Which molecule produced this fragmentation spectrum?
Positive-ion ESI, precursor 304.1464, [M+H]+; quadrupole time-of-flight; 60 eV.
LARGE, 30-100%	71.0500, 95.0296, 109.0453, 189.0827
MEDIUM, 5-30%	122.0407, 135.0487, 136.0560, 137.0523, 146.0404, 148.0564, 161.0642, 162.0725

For [M+H]+ the neutral molecule weighs 304.1464 - 1.0073 = 303.1391.
For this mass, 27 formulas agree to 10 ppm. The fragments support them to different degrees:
C16H18FN3O2 +2.7 ppm, 100%
C9H15F2N9O +7.8 ppm, 96%
C11H16F3N7 -9.3 ppm, 73%
Top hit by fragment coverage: C16H18FN3O2 [+2.7 ppm, RDBE 9]
Formulas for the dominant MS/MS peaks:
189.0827 C11H10FN2+, loss of C5H9NO2
146.0404 C9H5FN+, loss of C7H14N2O2
109.0453 C7H6F+, loss of C9H13N3O2; fluorobenzyl
95.0296 C6H4F+, loss of C10H15N3O2
71.0500 C4H7O+, loss of C12H12FN3O
Portions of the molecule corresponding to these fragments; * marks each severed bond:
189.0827 *CCc1ccn(-c2ccc(F)cc2)n1
95.0296 *c1ccc(F)cc1
71.0500 *C1CCCO1
Taken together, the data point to N-{2-[1-(4-fluorophenyl)-1H-pyrazol-3-yl]ethyl}oxolane-2-carboxamide (C16H18FN3O2; O=C(NCCc1ccn(-c2ccc(F)cc2)n1)C1CCCO1).
